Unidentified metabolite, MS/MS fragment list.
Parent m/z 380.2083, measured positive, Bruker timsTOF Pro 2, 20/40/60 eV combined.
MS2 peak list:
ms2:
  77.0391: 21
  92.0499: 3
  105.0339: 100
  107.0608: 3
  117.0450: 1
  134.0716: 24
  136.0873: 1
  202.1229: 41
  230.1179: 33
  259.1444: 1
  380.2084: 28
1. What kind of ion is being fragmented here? [M+H]+
2. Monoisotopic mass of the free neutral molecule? 379.2008
3. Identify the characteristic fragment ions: 105.0339 = benzoyl; 77.0391 = phenyl
4. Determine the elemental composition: C21H25N5O2
5. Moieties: amide; aniline nitrogen; benzene ring; piperidine; pyrimidine
6. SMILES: CC1(C(=O)N2CCc3nc(N)ncc3C2)CCCN(C(=O)c2ccccc2)C1
7. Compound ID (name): 6-(1-benzoyl-3-methylpiperidine-3-carbonyl)-5H,6H,7H,8H-pyrido[4,3-d]pyrimidin-2-amine
